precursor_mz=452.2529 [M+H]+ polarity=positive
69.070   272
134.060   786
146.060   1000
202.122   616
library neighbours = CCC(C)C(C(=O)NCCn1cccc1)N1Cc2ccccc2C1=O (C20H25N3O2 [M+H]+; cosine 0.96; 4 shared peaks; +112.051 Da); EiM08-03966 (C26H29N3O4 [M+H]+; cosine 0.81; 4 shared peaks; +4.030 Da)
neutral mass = 451.2471
formula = C26H33N3O4
fragments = 202.122 C13H16NO+, 146.060 C9H8NO+, 134.060 C8H8NO+
groups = amide; lactam; tertiary amine; benzene ring; morpholine
smiles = CCC(C)C(C(=O)Nc1cccc(OCCN2CCOCC2)c1)N1Cc2ccccc2C1=O
instrument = Orbitrap ID-X
collision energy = 60% (normalized)
